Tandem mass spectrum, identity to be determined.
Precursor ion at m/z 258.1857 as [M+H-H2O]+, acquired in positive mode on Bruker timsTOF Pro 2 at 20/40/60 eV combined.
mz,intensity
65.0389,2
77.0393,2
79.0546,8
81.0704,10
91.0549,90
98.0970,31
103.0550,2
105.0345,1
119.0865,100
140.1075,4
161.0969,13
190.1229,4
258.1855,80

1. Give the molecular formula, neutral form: C17H25NO2
2. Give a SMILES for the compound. CC(C)(CC(=O)NCC1CCCC1O)c1ccccc1
